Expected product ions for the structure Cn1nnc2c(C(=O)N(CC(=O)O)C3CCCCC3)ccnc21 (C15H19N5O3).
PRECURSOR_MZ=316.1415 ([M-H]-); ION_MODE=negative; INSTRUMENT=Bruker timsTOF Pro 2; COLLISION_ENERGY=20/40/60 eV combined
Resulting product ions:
133.0523 100
244.1571 77
105.0463 55
316.1420 26
78.0346 9
272.1514 4
Ion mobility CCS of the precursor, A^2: 181.6
